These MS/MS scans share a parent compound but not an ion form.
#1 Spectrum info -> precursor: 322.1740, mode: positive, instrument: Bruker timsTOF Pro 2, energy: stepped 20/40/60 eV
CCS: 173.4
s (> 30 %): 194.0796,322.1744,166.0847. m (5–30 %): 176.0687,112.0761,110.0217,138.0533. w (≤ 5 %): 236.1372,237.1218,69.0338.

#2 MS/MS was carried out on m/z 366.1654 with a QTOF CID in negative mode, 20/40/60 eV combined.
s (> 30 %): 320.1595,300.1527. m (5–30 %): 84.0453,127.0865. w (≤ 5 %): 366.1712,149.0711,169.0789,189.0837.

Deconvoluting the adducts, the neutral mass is 321.1667 from 322.1740 as [M+H]+; 321.1672 from 366.1654 as [M+HCOO]-.
FORMULA: C14H22F3N3O2
FRAGMENTS: from the [M+HCOO]- precursor, 320.1595 C14H21F3N3O2-, 300.1527 C14H20F2N3O2-, 127.0865 C6H11N2O-, 84.0453 C4H6NO-
SMILES: C(N1CCC(C(=O)NCCNC(=O)C2CC2)CC1)C(F)(F)F
